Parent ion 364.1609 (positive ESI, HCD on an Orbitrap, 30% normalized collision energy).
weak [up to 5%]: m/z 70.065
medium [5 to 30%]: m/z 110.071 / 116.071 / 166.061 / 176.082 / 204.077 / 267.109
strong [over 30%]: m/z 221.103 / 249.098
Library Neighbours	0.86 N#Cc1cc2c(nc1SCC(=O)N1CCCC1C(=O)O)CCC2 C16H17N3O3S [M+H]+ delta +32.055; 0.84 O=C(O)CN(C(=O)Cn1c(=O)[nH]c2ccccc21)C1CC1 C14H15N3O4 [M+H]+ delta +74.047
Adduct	[M+H]+
Candidate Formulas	C10H22N9O4P (+1.1 ppm), C18H28Cl2FNO (+1.2 ppm), C16H21N5O5 (-1.8 ppm), C17H22FN5OS (+2.0 ppm); 34 CHNOPSFCl formulas within 5 ppm
Formula	C16H21N5O5
Fragments	249.098 C11H13N4O3+, 221.103 C10H13N4O2+, 176.082 C9H10N3O+, 116.071 C5H10NO2+, 110.071 C5H8N3+
Diagnostic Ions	110.071 = histidine immonium, 70.065 = pyrrolinium (proline/pyrrolidine immonium)
Class	Polypeptides
Name	Pglu-his-pro
Smiles	O=C1CCC(C(=O)NC(Cc2cnc[nH]2)C(=O)N2CCCC2C(=O)O)N1
